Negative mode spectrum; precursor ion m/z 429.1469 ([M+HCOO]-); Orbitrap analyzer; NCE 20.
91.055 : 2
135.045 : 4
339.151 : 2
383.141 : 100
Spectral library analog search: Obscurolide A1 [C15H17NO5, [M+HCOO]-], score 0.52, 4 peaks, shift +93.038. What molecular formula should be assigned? C21H21FN2O4. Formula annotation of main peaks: 383.141 C21H20FN2O4-; 135.045 C8H7O2-. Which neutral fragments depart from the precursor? CH2O2 (formic acid from the adduct) to 383.141. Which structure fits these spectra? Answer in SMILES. O=C(Cc1cccc(C(=O)O)c1)NC1CCN(C(=O)c2ccccc2F)CC1.
